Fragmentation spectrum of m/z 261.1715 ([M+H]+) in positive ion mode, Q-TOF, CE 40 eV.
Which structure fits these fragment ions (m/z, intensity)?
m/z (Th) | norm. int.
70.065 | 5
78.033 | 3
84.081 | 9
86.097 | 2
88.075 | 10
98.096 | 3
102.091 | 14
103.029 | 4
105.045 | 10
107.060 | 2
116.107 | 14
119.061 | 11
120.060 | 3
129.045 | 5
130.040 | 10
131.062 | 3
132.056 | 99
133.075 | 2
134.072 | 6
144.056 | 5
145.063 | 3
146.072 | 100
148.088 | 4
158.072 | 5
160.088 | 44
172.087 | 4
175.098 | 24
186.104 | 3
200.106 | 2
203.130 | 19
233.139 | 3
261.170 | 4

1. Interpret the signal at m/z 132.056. C7H6N3+
2. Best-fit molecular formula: C14H20N4O
3. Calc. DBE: 7
4. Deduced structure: CC(CO)N1CCCN(c2cnccc2C#N)CC1
